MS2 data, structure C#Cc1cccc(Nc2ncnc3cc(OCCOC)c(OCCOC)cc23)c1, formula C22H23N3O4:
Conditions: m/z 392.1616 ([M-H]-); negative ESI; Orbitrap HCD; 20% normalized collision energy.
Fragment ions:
- MINOR (<5%): 302.0920
- MAJOR (>30%): 392.1595	333.1100
